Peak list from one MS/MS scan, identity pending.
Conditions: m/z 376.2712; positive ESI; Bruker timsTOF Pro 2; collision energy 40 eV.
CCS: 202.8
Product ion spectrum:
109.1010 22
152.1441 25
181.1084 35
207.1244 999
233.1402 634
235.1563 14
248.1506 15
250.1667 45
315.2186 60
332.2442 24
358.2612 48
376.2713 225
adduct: [M+H]+
neutral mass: 375.2634
precursor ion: C20H34N5O2+
formula: C20H33N5O2
groups: alcohol, tertiary amine, aniline nitrogen, piperazine, morpholine, pyrimidine
name: 4-methyl-1-({4-[6-(morpholin-4-yl)pyrimidin-4-yl]piperazin-1-yl}methyl)cyclohexan-1-ol
smiles: CC1CCC(O)(CN2CCN(c3cc(N4CCOCC4)ncn3)CC2)CC1
